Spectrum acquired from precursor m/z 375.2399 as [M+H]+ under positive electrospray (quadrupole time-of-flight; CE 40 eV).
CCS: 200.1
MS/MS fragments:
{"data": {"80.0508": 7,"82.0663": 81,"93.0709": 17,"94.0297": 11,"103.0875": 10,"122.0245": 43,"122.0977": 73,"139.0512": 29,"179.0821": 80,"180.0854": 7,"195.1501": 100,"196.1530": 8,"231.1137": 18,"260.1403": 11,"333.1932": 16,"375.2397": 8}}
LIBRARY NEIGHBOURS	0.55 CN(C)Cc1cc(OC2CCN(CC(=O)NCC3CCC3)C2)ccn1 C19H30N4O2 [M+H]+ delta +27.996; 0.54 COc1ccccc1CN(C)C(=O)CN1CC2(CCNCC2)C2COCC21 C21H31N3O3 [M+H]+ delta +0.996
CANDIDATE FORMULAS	C20H30N4O3 (+2.2 ppm), C20H30F4N2 (-5.0 ppm), C20H33ClF2N2 (+6.9 ppm), C25H30N2O (-8.5 ppm); 33 CHNOPSFCl formulas within 10 ppm
FORMULA	C20H30N4O3
GROUPS	amide, tertiary amine, pyridine, piperidine, pyrrolidine
SMILES	CC(C)Oc1cccc(C(=O)NC2CC3CCC(C2)N3CC(=O)N(C)C)n1
